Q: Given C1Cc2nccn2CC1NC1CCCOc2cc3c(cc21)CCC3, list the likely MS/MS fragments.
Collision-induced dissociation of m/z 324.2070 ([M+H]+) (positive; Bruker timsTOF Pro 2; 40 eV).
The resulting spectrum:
BIG PEAKS, >30%: m/z 187.112
MID-SIZE PEAKS, 5-30%: m/z 131.086 138.103 159.081 159.118
SMALL PEAKS, <5%: m/z 95.061 117.071 145.065
CCS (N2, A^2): 180.0
